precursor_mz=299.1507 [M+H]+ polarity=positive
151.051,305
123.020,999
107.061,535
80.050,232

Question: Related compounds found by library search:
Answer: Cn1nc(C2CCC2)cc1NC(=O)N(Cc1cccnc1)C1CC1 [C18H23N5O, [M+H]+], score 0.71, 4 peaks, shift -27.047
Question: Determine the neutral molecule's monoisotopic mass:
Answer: 298.1430
Question: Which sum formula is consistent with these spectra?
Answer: C16H18N4O2
Question: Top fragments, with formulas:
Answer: 151.051 C7H7N2O2+, 123.020 C5H3N2O2+, 107.061 C6H7N2+
Question: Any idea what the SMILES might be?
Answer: C=CCC(NC(=O)c1cnn2c1OCCC2)c1ccncc1
Question: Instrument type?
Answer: Bruker timsTOF Pro 2
Question: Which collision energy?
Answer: 60 eV
Question: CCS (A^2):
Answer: 176.6
